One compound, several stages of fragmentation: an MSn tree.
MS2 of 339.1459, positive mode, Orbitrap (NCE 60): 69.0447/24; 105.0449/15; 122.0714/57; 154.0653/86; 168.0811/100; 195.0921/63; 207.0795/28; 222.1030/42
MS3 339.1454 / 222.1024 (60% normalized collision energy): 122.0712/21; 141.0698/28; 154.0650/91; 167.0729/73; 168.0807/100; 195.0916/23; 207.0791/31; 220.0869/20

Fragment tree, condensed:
C18H19N4O3+, minus C4H7NO3 gives C14H12N3+
ADDUCT: [M+H]+
FORMULA: C18H18N4O3
CLASS: Imidazopyridines
SMILES: N1(C(=O)CCC(=O)O)CCc2[nH]cnc2C1c1cccc2[nH]ccc12
